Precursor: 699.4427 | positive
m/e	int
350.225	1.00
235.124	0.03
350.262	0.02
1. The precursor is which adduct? [2M+H]+
2. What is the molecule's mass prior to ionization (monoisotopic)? 349.2166
3. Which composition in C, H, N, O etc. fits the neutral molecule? C19H28FN3O2
4. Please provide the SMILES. CCN1CCN(c2ccc(C(=O)N3CC(C)OC(C)C3)cc2F)CC1
5. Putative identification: 4-[4-(4-ethylpiperazin-1-yl)-3-fluorobenzoyl]-2,6-dimethylmorpholine
6. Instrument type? Bruker timsTOF Pro 2
7. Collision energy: 20/40/60 eV combined
8. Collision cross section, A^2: 277.7
